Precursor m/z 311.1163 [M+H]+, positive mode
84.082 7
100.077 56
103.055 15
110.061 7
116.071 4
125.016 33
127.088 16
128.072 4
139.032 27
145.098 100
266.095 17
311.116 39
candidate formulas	C15H19ClN2O3 (+1.9 ppm), C11H20F2N4S2 (-2.3 ppm), C13H16ClFN6 (-6.1 ppm), C11H23N2O4PS (-8.4 ppm); 46 CHNOPSFCl formulas within 10 ppm
formula	C15H19ClN2O3
precursor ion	C15H20ClN2O3+
fragments	266.095 C14H17ClNO2+; 145.098 C6H13N2O2+; 139.032 C8H8Cl+; 127.088 C6H11N2O+; 125.016 C7H6Cl+; 110.061 C6H8NO+; 103.055 C8H7+; 100.077 C5H10NO+
diagnostic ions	125.016 = chlorobenzyl, 84.082 = tetrahydropyridinium (piperidine type)
smiles	NC(=O)C1(O)CCCN(C(=O)CCc2ccc(Cl)cc2)C1
name	1-[3-(4-chlorophenyl)propanoyl]-3-hydroxypiperidine-3-carboxamide
instrument	Bruker timsTOF Pro 2
collision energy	stepped 20/40/60 eV
